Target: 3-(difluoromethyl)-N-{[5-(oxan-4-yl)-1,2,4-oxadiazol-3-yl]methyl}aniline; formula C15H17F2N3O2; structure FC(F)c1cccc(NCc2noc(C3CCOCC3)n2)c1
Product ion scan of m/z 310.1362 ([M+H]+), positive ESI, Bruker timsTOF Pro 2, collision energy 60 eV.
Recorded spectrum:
{"MZ": [104.0502, 105.0578, 107.0296, 109.0453, 119.0611, 127.0366, 130.0534, 136.0557, 146.0719, 147.0794, 156.0626, 177.0701],
 "y": [20, 19, 24, 24, 31, 81, 20, 20, 56, 23, 100, 14]}
